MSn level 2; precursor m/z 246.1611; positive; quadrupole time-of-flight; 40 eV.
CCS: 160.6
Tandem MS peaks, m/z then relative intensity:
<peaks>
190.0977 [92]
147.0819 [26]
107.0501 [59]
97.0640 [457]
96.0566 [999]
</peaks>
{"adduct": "[M+H]+", "formula": "C14H19N3O", "smiles": "c1ccc(C(C)(C)C)c(OCc2ncnn2C)c1"}
